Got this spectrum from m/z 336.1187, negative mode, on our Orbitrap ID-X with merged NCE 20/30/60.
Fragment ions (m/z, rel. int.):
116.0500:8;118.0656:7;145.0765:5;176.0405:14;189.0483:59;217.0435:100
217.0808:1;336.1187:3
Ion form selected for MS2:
[M-H]-
Deduce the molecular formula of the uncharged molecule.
C19H19N3OS
Predicted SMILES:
Cc1cc2nc(SCC(=O)N3CCc4ccccc43)[nH]c2cc1C
